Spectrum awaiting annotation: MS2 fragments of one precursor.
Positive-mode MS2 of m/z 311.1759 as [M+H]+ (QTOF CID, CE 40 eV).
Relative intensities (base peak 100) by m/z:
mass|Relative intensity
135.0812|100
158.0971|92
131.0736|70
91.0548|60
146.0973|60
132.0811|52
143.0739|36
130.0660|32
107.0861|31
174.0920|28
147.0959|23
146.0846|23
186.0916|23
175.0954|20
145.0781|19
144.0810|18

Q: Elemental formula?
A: C19H22N2O2
Q: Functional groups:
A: amide, secondary amine, benzene ring
Q: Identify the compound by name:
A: 2-(3-methylphenoxy)-N-(1,2,3,4-tetrahydroisoquinolin-5-yl)propanamide
Q: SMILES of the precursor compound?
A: Cc1cccc(OC(C)C(=O)Nc2cccc3c2CCNC3)c1
